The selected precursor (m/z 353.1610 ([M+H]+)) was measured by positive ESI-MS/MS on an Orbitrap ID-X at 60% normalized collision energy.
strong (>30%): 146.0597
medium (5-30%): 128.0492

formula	C19H20N4O3
fragments	128.0492 C9H6N+
groups	amide; benzene ring; pyridine; morpholine
smiles	CC(C)c1nc(C2CN(C(=O)c3ccc4ccccc4n3)CCO2)no1
